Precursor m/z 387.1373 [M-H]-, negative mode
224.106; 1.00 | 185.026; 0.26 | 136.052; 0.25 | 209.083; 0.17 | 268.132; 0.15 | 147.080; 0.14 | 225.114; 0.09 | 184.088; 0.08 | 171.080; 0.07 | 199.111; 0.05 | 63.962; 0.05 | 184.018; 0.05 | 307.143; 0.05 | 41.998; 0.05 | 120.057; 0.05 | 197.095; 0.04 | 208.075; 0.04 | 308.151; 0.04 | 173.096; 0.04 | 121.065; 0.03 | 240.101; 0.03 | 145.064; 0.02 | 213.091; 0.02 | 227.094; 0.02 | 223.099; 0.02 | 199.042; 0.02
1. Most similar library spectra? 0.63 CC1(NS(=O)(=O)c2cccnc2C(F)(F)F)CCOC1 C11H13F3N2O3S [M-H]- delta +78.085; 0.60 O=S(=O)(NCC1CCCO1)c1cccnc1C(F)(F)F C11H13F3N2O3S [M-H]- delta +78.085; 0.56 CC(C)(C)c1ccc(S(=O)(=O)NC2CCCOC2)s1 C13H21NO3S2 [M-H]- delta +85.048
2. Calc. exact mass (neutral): 388.1457
3. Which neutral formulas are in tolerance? C18H26FO6P (-1.4 ppm), C10H26Cl2N10S (+1.6 ppm), C20H24N2O4S (-2.8 ppm), C14H23F3N2O7 (-3.0 ppm), C13H29N2O7PS (+3.3 ppm); 67 CHNOPSFCl formulas within 5 ppm
4. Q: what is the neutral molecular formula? C20H24N2O4S
5. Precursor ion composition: C20H23N2O4S-
6. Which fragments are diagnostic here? 41.998 = cyanate
7. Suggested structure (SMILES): COc1c(C)cc(S(=O)(=O)Nc2ccc(CC(=O)NC3CC3)cc2)cc1C
8. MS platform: Orbitrap ID-X
9. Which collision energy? NCE 60%
